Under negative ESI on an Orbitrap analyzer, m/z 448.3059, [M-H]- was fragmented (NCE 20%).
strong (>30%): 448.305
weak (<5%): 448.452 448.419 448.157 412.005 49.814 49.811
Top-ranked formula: C26H43NO5.
